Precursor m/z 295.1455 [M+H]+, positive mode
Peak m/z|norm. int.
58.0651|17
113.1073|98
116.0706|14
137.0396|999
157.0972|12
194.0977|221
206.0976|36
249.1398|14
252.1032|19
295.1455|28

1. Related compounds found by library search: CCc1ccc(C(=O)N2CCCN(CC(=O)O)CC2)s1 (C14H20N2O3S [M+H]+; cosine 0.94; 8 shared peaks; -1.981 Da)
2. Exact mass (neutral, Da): 294.1380
3. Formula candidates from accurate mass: C15H19FN2O3 (+0.9 ppm), C11H18N8S (+2.4 ppm), C9H20FN6O2P (+4.4 ppm), C13H24FO4P (-4.8 ppm); 13 CHNOPSFCl formulas within 5 ppm
4. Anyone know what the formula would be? C15H19FN2O3
5. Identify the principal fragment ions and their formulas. 206.0976 C12H13FNO+, 194.0977 C11H13FNO+, 137.0396 C8H6FO+, 113.1073 C6H13N2+
6. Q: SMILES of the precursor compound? Cc1cc(C(=O)N2CCCN(CC(=O)O)CC2)ccc1F
7. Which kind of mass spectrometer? Orbitrap ID-X
8. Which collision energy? NCE 30
